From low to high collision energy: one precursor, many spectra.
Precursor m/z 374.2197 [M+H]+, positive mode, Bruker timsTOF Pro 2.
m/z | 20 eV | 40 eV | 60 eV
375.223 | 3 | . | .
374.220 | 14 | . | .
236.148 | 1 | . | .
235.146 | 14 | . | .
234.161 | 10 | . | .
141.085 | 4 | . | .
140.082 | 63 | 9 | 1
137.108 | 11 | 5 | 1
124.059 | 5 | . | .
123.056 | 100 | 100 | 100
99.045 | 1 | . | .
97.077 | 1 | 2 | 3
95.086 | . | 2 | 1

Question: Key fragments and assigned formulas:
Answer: 140.082 C6H10N3O+; 137.108 C8H13N2+; 123.056 C6H7N2O+
Question: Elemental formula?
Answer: C19H27N5O3
Question: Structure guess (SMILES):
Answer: Cc1c(C(=O)NC2(c3noc(C4CCOC4)n3)CCCCCC2)cnn1C
